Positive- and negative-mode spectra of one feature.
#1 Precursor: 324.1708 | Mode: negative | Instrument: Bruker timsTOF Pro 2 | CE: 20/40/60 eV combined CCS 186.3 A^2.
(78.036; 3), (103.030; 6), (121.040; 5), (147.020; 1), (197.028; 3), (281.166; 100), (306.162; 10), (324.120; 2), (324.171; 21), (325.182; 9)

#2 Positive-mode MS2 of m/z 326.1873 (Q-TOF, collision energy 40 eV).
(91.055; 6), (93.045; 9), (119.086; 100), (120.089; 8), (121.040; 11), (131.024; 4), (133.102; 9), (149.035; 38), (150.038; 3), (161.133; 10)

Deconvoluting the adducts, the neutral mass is 325.1781 from 324.1708 as [M-H]-, 325.1800 from 326.1873 as [M+H]+.
{"formula": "C19H23N3O2", "fragments": "from the [M-H]- precursor, 306.162 C19H20N3O-; 281.166 C18H21N2O-; 121.040 C6H5N2O-; 103.030 C6H3N2-; 78.036 C5H4N-", "smiles": "CCc1ccc(C(C)(C)CNC(=O)c2cccnc2C(N)=O)cc1"}
